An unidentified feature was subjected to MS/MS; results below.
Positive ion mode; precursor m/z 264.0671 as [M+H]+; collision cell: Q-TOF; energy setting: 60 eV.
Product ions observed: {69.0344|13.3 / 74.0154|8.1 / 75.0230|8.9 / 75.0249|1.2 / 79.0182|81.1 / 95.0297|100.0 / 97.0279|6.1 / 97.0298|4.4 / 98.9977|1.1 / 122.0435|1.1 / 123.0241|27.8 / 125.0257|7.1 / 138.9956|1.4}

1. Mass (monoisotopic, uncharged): 263.0594
2. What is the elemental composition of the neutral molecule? C13H10FNO4
3. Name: 5-{[(4-fluorophenyl)formamido]methyl}furan-2-carboxylic acid
4. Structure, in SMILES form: O=C(NCc1ccc(C(=O)O)o1)c1ccc(F)cc1
